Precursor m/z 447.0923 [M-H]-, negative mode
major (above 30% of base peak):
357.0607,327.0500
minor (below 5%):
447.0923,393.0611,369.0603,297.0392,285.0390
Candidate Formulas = C21H20O11 (-2.2 ppm), C11H21ClF4N4O8 (+2.6 ppm), C15H26Cl2N2O9 (-4.4 ppm); 175 CHNOPSFCl formulas within 5 ppm
Formula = C21H20O11
Np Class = Shikimates and Phenylpropanoids; Flavonoids; Flavones
Smiles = C(O)C1OC(c2c(O)cc(O)c3c(=O)cc(-c4ccc(O)c(O)c4)oc23)C(O)C(O)C1O
Name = Orientin
Reported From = Passiflora incarnata, Vitex polygama, among others
Instrument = Orbitrap ID-X
Collision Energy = NCE 30%
